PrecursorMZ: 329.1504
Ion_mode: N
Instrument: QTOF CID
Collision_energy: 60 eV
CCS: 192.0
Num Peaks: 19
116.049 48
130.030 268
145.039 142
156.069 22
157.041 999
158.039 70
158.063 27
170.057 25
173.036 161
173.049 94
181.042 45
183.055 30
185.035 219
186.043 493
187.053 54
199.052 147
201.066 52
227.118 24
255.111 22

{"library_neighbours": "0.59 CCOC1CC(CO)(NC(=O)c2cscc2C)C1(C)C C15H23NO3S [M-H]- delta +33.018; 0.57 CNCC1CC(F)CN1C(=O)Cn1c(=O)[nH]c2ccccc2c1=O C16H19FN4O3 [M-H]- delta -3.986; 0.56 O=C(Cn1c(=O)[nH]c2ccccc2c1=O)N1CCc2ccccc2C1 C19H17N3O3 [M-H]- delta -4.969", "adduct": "[M-H]-", "formula": "C18H22N2O4", "precursor_ion": "C18H21N2O4-", "fragments": "186.043 C10H6N2O2-, 185.035 C10H5N2O2-, 157.041 C9H5N2O-", "groups": "carboxylic acid, methoxy, benzene ring, pyridine, piperidine", "smiles": "COc1cc2nccc(N3CCCC(CC(=O)O)C3)c2cc1OC"}
